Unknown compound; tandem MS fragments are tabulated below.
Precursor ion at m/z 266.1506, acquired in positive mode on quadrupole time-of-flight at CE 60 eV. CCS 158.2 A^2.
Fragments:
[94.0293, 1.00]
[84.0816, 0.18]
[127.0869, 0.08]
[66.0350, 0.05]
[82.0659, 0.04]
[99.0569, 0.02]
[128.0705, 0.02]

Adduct [M+H]+ -> M = 266.1506 - 1.0073 = 265.1433 Da
There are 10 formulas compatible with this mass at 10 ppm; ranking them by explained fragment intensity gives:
C13H19N3O3 +2.6 ppm, 100%
C11H16FN7 -6.8 ppm, 97%
C10H20FN3O4 -1.7 ppm, 28%
m/z 128.0705 unexplained by C11H16FN7; explained by C13H19N3O3 as C6H10NO2+.
Formula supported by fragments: C13H19N3O3, +2.6 ppm, RDBE 6.
What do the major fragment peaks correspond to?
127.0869 C6H11N2O+, loss of C7H9NO2
94.0293 C5H4NO+, loss of C8H16N2O2
84.0816 C5H10N+, loss of C8H10N2O3; tetrahydropyridinium (piperidine type)
82.0659 C5H8N+, loss of C8H12N2O3
66.0350 C4H4N+, loss of C9H16N2O3
Fragment-to-structure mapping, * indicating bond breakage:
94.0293 *C(=O)c1ccc[nH]1
84.0816 *C1CCN(*)CC1
82.0659 *C1CCN(*)CC1
66.0350 *c1ccc[nH]1
We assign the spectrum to ethyl 4-(1H-pyrrole-2-amido)piperidine-1-carboxylate, formula C13H19N3O3, SMILES CCOC(=O)N1CCC(NC(=O)c2ccc[nH]2)CC1.
